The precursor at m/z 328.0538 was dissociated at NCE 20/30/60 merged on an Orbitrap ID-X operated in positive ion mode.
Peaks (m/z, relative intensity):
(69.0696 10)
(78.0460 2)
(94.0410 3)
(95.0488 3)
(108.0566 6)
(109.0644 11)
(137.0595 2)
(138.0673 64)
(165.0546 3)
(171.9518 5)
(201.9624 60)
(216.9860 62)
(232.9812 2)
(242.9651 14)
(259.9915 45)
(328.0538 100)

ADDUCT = [M+H]+
FORMULA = C14H18BrNO3
SMILES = O=C(NC1CCCC1)c1cc(OC)c(Br)c(OC)c1
